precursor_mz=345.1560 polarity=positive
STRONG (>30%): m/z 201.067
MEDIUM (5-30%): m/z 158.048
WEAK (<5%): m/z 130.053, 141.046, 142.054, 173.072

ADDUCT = [M+H]+
NEUTRAL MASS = 344.1485
CANDIDATE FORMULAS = C9H22ClFN8O3 (-0.1 ppm), C16H28Cl2F2O (+0.6 ppm), C17H20N4O4 (+0.8 ppm), C14H27ClF2N2OS (-3.9 ppm), C9H25ClN8O2S (-6.5 ppm); 63 CHNOPSFCl formulas within 10 ppm
FORMULA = C17H20N4O4
FRAGMENTS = 201.067 C11H9N2O2+; 158.048 C9H6N2O+; 142.054 C9H6N2+
SMILES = COc1ccc(-n2ccc(C(=O)N3CC(OC)CC3C(N)=O)n2)cc1
INSTRUMENT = Bruker timsTOF Pro 2
COLLISION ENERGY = 40 eV
CCS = 182.3
